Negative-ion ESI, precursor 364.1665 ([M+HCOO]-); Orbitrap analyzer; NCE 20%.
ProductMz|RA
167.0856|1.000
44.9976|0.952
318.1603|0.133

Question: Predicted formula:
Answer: C20H21N3O
Question: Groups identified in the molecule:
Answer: amide; benzene ring; imidazole
Question: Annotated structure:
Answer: O=C(NCCCn1ccnc1)C(c1ccccc1)c1ccccc1
Question: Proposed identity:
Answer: N-[3-(1H-imidazol-1-yl)propyl]-2,2-diphenylacetamide
